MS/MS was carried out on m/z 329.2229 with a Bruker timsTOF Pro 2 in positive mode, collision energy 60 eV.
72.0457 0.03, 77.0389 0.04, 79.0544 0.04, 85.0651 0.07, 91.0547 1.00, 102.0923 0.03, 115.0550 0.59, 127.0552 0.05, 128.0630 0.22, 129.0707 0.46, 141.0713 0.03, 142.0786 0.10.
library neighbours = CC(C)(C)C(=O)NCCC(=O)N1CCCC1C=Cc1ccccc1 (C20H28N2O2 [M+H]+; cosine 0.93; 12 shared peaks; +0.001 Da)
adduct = [M+H]+
candidate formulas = C15H31F3N2S (-1.2 ppm), C20H28N2O2 (+1.7 ppm), C17H32ClF3 (+3.5 ppm), C15H29ClN6 (+4.3 ppm), C17H32N2O2S (-8.6 ppm); 19 CHNOPSFCl formulas within 10 ppm
formula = C20H28N2O2
precursor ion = C20H29N2O2+
diagnostic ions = 91.0547 = benzyl/tropylium, 77.0389 = phenyl
rdbe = 8
smiles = CC(C)CC(=O)NCCC(=O)N1CCCC1C=Cc1ccccc1
